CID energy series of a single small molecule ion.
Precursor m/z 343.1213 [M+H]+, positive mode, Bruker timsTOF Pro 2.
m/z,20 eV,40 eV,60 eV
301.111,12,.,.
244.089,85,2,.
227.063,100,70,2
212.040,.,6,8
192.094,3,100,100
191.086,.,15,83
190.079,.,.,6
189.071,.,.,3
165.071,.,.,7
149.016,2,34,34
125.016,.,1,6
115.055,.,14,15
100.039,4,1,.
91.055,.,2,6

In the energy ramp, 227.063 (C15H12Cl+) starts as the base peak and 192.094 (C15H12+) ends as it.
Question: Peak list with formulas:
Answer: 301.111 C17H18ClN2O+; 244.089 C15H15ClN+; 227.063 C15H12Cl+; 192.094 C15H12+; 191.086 C15H11+; 149.016 C9H6Cl+; 115.055 C9H7+
Question: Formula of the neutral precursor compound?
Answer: C19H19ClN2O2
Question: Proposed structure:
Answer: CC(=O)NCC(=O)N1Cc2cc(Cl)ccc2CC1c1ccccc1
Question: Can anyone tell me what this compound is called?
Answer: N-[2-(7-chloro-3-phenyl-1,2,3,4-tetrahydroisoquinolin-2-yl)-2-oxoethyl]acetamide
